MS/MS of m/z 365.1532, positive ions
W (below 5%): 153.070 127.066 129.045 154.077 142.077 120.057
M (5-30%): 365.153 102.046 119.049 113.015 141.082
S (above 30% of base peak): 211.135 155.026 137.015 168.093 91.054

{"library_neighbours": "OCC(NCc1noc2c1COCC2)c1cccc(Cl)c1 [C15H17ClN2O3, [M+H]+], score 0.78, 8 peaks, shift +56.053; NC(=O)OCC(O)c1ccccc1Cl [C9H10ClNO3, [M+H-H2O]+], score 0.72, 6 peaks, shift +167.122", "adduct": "[M+H]+", "candidate_formulas": "C14H27ClF2O6 (-1.4 ppm), C18H22ClFN4O (-1.9 ppm), C23H21FO3 (-4.3 ppm); 47 CHNOPSFCl formulas within 5 ppm", "formula": "C18H22ClFN4O", "fragments": "211.135 C10H16FN4+; 168.093 C8H11FN3+; 155.026 C8H8ClO+; 137.015 C8H6Cl+; 127.066 C6H8FN2+; 119.049 C8H7O+; 113.015 C6H6Cl+; 91.054 C7H7+", "groups": "alcohol; tertiary amine; benzene ring; piperazine; pyrimidine; aryl fluoride; aryl chloride", "smiles": "CCc1ncnc(N2CCN(C(CO)c3ccc(Cl)cc3)CC2)c1F", "instrument": "Orbitrap ID-X", "collision_energy": "NCE 20/30/45/60 merged"}
